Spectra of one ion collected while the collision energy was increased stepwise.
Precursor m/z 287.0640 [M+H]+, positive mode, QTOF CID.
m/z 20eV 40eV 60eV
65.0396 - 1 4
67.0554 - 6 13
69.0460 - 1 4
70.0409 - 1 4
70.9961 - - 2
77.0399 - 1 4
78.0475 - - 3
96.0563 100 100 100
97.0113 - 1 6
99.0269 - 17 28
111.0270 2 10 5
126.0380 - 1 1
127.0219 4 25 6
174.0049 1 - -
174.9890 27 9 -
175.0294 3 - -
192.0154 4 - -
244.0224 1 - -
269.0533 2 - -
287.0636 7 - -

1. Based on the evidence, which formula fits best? C10H14N4O2S2
2. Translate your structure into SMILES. Cc1cc(S(=O)(=O)NC(C)c2nc[nH]n2)sc1C
